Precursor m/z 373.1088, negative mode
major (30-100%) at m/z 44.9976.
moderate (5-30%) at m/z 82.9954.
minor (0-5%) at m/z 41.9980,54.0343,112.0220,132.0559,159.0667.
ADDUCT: [M+HCOO]-
FORMULA: C15H16N6OS
GROUPS: urea; thiophene; pyrazole
SMILES: Cn1nc(-c2cnccn2)cc1CNC(=O)NCc1cccs1
INSTRUMENT: Orbitrap ID-X
COLLISION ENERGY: 60% (normalized)
